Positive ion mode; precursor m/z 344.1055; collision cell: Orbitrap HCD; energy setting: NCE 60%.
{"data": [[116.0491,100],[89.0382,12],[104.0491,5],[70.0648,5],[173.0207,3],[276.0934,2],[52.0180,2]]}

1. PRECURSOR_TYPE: [M+H]+
2. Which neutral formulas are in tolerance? C14H15F2N3O5 (+0.7 ppm), C16H19ClFNO4 (-1.3 ppm), C17H17N3O3S (-2.4 ppm), C18H18NO4P (+2.6 ppm), C9H15F6N3O4 (+4.5 ppm); 41 CHNOPSFCl formulas within 5 ppm
3. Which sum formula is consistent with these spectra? C17H17N3O3S
4. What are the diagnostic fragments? 70.0648 = pyrrolinium (proline/pyrrolidine immonium)
5. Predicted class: Organoheterocyclic compounds > Pyridines and derivatives > Pyridinesulfonamides
6. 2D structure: N#Cc1cccc(Cn2cc(S(=O)(=O)N3CCCC3)ccc2=O)c1
7. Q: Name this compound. 3-{[2-OXO-5-(PYRROLIDINE-1-SULFONYL)-1,2-DIHYDROPYRIDIN-1-YL]METHYL}BENZONITRILE
